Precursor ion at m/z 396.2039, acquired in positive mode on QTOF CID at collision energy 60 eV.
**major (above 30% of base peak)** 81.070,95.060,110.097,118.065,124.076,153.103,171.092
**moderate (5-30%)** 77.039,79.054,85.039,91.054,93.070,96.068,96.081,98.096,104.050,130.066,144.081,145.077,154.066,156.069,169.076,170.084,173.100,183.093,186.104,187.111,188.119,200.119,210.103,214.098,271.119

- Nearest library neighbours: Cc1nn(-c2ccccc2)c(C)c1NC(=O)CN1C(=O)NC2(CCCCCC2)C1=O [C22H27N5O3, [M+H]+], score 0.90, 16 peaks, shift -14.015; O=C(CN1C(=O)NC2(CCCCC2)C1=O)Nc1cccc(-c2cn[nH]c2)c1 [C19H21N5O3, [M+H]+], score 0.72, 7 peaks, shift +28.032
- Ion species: [M+H]+
- Formulas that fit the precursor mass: C19H30N3O4P (-1.9 ppm), C21H25N5O3 (+2.2 ppm), C16H31FN3O5P (-4.8 ppm), C18H26F5N3O (-7.5 ppm), C21H30FNO3S (+9.1 ppm); 62 CHNOPSFCl formulas within 10 ppm
- Determine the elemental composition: C21H25N5O3
- Which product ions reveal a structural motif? 77.039 = phenyl
- SMILES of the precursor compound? Cc1nn(-c2ccccc2)c(C)c1NC(=O)CN1C(=O)NC2(CCCCC2)C1=O
- Name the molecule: N-(3,5-dimethyl-1-phenyl-1H-pyrazol-4-yl)-2-{2,4-dioxo-1,3-diazaspiro[4.5]decan-3-yl}acetamide
